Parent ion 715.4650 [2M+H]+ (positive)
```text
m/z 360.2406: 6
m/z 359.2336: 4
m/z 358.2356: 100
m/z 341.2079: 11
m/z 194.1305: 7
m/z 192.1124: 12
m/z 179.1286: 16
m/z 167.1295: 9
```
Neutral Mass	357.2277
Formula	C18H27N7O
Smiles	n1cc(C2CNCC2C(=O)N2CCN(c3cnn(C)c3)CC2)c(C)n1C
Instrument	Bruker timsTOF Pro 2
Collision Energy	60 eV
Ccs	267.0
